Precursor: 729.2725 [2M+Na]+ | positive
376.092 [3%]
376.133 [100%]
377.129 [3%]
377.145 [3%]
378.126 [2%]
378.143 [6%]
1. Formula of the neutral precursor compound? C16H23N3O4S
2. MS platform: Bruker timsTOF Pro 2
3. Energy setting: 60 eV
4. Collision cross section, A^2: 278.1
